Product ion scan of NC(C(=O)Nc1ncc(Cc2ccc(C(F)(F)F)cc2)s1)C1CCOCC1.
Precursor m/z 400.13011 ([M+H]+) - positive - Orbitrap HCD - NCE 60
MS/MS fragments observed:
strong (>30%): 97.06478 [C6H9O+] 159.04167 [C8H6F3+] 259.05128 [C11H10F3N2S+]
medium (5-30%): 67.05421 [C5H7+] 69.06988 [C5H9+] 79.05418 [C6H7+] 114.09141 [C6H12NO+]
weak (<5%): 285.03123 [C12H8F3N2OS+]
